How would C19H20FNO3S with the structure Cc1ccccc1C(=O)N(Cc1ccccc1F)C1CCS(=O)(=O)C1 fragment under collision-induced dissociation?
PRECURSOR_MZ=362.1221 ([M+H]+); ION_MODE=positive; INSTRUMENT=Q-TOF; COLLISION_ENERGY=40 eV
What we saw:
{"peakList": [[91.0545,40,"C7H7+"],[109.0453,35,"C7H6F+"],[119.0495,100,"C8H7O+"]]}
